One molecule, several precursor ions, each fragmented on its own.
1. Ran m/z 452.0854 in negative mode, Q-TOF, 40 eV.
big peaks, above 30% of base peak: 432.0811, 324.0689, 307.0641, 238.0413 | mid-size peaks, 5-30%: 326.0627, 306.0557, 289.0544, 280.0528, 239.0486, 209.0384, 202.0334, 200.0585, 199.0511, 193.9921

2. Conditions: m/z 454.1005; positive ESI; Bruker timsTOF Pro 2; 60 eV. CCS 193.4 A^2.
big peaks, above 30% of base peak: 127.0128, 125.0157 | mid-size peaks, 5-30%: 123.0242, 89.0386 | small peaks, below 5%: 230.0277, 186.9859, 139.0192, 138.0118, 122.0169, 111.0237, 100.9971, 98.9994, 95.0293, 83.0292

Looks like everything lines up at 453.0927 from 452.0854 as [M-H]-, 453.0932 from 454.1005 as [M+H]+ neutral.
{"formula": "C20H21ClFN3O4S", "fragments": "from the [M+H]+ precursor, 186.9859 C7H4FO3S+; 125.0157 C7H6Cl+; 123.0242 C7H4FO+; 89.0386 C7H5+", "smiles": "c1(CN2CCN(C(=O)c3cc(S(=O)(=O)NCC)ccc3F)CC2=O)cccc(Cl)c1"}
